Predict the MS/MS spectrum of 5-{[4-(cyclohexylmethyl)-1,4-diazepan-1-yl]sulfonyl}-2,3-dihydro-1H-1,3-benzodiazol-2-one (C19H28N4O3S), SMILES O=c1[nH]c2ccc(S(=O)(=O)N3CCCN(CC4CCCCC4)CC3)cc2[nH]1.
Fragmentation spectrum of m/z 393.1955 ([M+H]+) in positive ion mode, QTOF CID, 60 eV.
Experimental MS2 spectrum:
<m_z>68.049 70.065 82.065 84.081 96.081 98.084 99.092 101.107 105.045 113.108 133.040 135.055 140.144 149.035 152.144 197.002</m_z>
<int>164 501 132 196 77 44 212 156 117 999 649 58 46 159 56 117</int>
<annotation>"C4H6N+" "C4H8N+" "C5H8N+" "C5H10N+" "C6H10N+" "C5H10N2+" "C5H11N2+" "C5H13N2+" "C6H5N2+" "C6H13N2+" "C7H5N2O+" "C7H7N2O+" "C9H18N+" "" "C10H18N+" "C7H5N2O3S+"</annotation>
CCS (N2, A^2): 198.5
